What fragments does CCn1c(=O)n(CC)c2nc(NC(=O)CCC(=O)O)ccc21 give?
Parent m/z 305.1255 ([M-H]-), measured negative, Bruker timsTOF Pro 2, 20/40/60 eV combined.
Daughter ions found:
M/Z RelativeIntensity annotation
99.0091 42 C4H3O3-
147.0318 17
161.0467 7
175.0259 15
176.0703 100
203.0573 25 C9H7N4O2-
205.1094 47 C10H13N4O-
261.1348 4 C13H17N4O2-
305.1271 5 C14H17N4O4-
Ion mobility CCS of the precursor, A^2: 179.8
